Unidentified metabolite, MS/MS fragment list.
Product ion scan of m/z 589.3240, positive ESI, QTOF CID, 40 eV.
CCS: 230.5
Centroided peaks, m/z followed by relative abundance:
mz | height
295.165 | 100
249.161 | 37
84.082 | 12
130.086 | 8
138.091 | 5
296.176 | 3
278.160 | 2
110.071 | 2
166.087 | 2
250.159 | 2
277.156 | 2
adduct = [2M+H]+
formula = C15H22N2O4
smiles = Cc1noc(C)c1CC(C)C(=O)NC1(C(=O)O)CCCC1
